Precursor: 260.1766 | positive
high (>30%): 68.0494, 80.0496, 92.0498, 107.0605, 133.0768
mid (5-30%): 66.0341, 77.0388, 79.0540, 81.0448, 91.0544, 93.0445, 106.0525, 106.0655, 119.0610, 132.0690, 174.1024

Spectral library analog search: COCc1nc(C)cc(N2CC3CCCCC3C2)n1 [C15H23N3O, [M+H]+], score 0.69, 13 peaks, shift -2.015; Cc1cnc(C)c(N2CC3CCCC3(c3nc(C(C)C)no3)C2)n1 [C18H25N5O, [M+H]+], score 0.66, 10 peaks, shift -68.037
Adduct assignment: [M+H]+
Uncharged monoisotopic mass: 259.1685
What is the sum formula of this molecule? C15H21N3O
Putative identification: 2-[2-(methoxymethyl)-6-methylpyrimidin-4-yl]-2,3,3a,4,7,7a-hexahydro-1H-isoindole
Which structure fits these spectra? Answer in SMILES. COCc1nc(C)cc(N2CC3CC=CCC3C2)n1
Instrument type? Bruker timsTOF Pro 2
Which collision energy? 60 eV
CCS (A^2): 163.4
